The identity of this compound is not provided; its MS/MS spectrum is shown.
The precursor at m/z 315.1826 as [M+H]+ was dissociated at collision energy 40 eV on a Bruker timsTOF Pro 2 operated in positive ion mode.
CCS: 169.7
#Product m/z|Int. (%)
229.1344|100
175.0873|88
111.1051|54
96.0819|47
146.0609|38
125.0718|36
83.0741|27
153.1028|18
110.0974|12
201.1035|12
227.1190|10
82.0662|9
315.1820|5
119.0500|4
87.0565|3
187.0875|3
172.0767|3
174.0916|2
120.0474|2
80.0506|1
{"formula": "C17H22N4O2", "smiles": "N#Cc1ccccc1OCCN1CCC(N2CCNC2=O)CC1", "name": "2-{2-[4-(2-oxoimidazolidin-1-yl)piperidin-1-yl]ethoxy}benzonitrile"}
